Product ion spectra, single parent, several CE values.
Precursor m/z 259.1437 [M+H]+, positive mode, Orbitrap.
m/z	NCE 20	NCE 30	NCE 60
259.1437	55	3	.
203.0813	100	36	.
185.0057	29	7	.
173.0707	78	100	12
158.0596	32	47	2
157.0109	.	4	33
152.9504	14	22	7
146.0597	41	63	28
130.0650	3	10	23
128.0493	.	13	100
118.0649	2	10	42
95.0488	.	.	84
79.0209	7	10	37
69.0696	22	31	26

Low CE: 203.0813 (C11H11N2O2+) most intense. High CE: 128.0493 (C9H6N+) most intense.
{"fragments": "203.0813 C11H11N2O2+, 173.0707 C10H9N2O+, 158.0596 C10H8NO+, 146.0597 C9H8NO+, 130.0650 C9H8N+, 128.0493 C9H6N+, 118.0649 C8H8N+, 95.0488 C6H7O+", "formula": "C15H18N2O2", "smiles": "c1cccc(C2=NOC(C(=O)NCCC(=C)C)C2)c1"}
